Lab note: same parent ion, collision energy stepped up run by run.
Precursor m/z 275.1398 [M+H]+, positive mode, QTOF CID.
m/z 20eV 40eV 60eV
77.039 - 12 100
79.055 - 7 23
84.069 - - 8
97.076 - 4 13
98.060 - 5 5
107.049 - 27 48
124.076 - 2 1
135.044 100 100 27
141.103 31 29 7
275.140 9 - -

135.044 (C8H7O2+) rules the low-energy spectrum, and 77.039 (C6H5+) rules the high-energy one.
Question: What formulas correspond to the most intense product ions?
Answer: 141.103 C7H13N2O+; 135.044 C8H7O2+; 107.049 C7H7O+; 97.076 C5H9N2+; 79.055 C6H7+; 77.039 C6H5+
Question: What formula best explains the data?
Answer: C15H18N2O3
Question: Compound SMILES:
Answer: Cc1ccc(O)c(C(=O)N2CCN3C(=O)CCC3C2)c1
